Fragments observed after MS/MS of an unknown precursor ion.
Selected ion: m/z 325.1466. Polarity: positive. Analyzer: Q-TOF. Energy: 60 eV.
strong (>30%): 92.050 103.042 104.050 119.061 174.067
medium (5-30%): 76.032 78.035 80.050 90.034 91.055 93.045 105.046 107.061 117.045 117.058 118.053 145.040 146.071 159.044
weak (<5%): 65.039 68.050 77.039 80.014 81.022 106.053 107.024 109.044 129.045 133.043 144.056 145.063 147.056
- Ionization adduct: [M+H]+
- Provide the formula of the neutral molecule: C18H17FN4O
- Molecular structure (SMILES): Cn1ncc(C(=O)N2CC(c3ccccc3F)C2)c1-n1cccc1
